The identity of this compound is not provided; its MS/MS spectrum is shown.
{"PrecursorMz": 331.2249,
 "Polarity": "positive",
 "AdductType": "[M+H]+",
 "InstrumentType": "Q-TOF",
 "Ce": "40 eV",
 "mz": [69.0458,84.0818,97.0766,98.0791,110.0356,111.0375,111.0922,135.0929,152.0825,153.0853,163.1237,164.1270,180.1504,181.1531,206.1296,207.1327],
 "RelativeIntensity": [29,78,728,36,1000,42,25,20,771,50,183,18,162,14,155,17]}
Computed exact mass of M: 330.2168. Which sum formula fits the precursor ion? C17H27N6O+. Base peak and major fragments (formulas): 206.1296 C11H16N3O+; 180.1504 C10H18N3+; 163.1237 C10H15N2+; 152.0825 C7H10N3O+; 110.0356 C4H4N3O+; 97.0766 C5H9N2+; 84.0818 C5H10N+. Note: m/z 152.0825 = C7H10N3O+. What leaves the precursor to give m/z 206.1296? C6H11N3. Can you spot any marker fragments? 84.0818 = tetrahydropyridinium (piperidine type). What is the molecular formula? C17H26N6O. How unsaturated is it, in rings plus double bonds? 8. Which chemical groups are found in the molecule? amide; aniline nitrogen; piperidine; imidazole; pyrazole. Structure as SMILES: CCn1ccnc1C1CCCCN1C(=O)c1cnn(C(C)C)c1N.
